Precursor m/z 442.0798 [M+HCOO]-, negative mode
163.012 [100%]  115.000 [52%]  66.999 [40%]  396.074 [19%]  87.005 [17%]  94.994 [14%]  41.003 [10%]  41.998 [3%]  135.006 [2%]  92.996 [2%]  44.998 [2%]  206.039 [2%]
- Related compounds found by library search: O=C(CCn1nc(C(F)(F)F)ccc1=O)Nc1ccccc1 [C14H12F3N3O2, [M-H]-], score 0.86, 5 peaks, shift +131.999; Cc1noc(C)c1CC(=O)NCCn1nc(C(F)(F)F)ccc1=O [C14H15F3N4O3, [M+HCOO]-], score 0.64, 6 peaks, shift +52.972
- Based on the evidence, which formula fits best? C16H14F3N5O2S
- Peaks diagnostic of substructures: 41.998 = cyanate
- What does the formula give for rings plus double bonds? 11
- Give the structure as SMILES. c1(C(F)(F)F)ccc(=O)n(CCNC(=O)c2cc(-c3cccs3)nn2C)n1
- Instrument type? Orbitrap ID-X, MSn scans merged into one pseudo-MS2
- Energy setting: NCE 15/20/40/60 merged
